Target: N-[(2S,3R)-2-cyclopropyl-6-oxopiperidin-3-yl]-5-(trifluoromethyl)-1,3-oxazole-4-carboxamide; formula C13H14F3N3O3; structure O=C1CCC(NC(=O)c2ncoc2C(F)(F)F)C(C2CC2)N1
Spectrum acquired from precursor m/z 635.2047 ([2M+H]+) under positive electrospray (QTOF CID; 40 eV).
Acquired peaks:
318.106 | 1.00 (C13H15F3N3O3+); 138.092 | 0.59; 121.066 | 0.10; 93.071 | 0.04
Ion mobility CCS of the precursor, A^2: 232.8
